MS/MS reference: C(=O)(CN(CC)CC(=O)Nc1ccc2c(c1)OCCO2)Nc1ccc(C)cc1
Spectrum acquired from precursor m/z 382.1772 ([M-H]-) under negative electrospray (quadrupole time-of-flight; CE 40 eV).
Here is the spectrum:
94.030/27;106.067/783;120.045/43;122.025/999;149.011/30;150.056/218;175.087/24;189.102/22;191.121/23;219.077/53;233.092/31
CCS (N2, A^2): 201.3
